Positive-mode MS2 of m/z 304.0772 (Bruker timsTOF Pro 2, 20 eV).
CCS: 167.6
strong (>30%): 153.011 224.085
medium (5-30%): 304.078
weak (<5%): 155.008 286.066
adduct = [M+H]+
candidate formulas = C13H18ClNO3S (+1.1 ppm), C12H15F2N3S2 (+7.8 ppm), C13H15ClFNO4 (+8.4 ppm); 52 CHNOPSFCl formulas within 10 ppm
formula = C13H18ClNO3S
precursor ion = C13H19ClNO3S+
fragments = 224.085 C12H15ClNO+, 153.011 C8H6ClO+
groups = amide, sulfone, benzene ring, aryl chloride
smiles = c1(C)ccc(C(=O)NCC(C)(C)S(C)(=O)=O)cc1Cl
